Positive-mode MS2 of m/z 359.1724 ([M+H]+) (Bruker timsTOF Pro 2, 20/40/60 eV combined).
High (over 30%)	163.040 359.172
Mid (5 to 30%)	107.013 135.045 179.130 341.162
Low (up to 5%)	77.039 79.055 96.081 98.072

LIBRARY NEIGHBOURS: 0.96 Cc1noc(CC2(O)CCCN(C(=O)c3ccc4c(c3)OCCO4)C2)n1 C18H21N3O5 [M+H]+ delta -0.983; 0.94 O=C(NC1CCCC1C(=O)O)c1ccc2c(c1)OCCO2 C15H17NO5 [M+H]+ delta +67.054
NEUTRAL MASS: 358.1641
FORMULA: C18H22N4O4
PRECURSOR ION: C18H23N4O4+
GROUPS: amide; alcohol; benzene ring; piperidine
NAME: 1-(2,3-dihydro-1,4-benzodioxine-6-carbonyl)-3-[(4-methyl-4H-1,2,4-triazol-3-yl)methyl]piperidin-3-ol
SMILES: Cn1cnnc1CC1(O)CCCN(C(=O)c2ccc3c(c2)OCCO3)C1
